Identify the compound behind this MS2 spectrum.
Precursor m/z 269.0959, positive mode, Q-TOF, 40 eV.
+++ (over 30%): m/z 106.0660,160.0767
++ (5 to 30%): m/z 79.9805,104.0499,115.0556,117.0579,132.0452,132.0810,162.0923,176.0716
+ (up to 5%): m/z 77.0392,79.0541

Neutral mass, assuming [M+H]+: 269.0959 - 1.0073 = 268.0886 Da.
Neutral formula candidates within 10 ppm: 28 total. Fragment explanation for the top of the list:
C12H16N2O3S +1.7 ppm, 100%
C12H14ClFN4 -1.8 ppm, 94%
C8H15F2N4O2P -5.4 ppm, 96%
C12H16N2O3S explains the most fragment signal, so it is taken as the formula (+1.7 ppm, 6 rings plus double bonds).
Main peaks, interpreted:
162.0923 C10H12NO+, loss of C2H5NO2S
160.0767 C10H10NO+, loss of C2H7NO2S
132.0452 C8H6NO+, loss of C4H11NO2S
117.0579 C8H7N+, loss of C4H10NO3S
106.0660 C7H8N+, loss of C5H9NO3S
The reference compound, CCNS(=O)(=O)c1ccc(N2CCCC2=O)cc1, has the formula C12H16N2O3S.
